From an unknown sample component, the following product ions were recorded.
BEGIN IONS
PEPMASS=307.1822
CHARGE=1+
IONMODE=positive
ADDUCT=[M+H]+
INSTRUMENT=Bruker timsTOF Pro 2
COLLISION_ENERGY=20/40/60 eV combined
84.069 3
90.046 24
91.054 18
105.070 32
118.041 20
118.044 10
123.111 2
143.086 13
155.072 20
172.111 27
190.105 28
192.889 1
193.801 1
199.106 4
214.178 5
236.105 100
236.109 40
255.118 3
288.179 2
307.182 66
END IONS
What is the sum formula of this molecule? C17H23FN2O2. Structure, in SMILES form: O=C(c1ccc(CN2CCCC2)cc1)N1CC(F)CC1CO. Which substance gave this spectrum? [(2S,4S)-4-fluoro-1-{4-[(pyrrolidin-1-yl)methyl]benzoyl}pyrrolidin-2-yl]methanol.
